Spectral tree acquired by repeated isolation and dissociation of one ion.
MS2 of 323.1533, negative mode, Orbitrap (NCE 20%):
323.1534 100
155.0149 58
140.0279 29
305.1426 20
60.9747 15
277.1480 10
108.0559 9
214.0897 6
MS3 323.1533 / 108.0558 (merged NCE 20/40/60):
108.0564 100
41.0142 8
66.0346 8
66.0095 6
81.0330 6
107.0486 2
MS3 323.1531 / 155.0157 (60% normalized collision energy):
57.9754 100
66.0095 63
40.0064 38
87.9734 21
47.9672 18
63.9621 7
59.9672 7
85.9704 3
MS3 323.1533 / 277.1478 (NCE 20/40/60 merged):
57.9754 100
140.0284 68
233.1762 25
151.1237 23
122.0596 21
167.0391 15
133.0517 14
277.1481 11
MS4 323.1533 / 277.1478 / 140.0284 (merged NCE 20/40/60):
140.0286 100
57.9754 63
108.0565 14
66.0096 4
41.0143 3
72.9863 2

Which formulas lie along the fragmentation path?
C15H23N4O2S-, minus C10H17NO2S gives C5H6N3-
C15H23N4O2S-, minus C10H18NO gives C5H5N3OS-
C15H23N4O2S-, minus CH2O2 gives C14H21N4S-, minus C9H15N gives C5H6N3S-
{"adduct": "[M-H]-", "formula": "C15H24N4O2S", "name": "2-[(5-cyclopropyl-1H-1,2,4-triazol-3-yl)sulfinyl]-N-(2,3-dimethylcyclohexyl)acetamide", "smiles": "CC1CCCC(NC(=O)C[S+]([O-])c2n[nH]c(C3CC3)n2)C1C"}
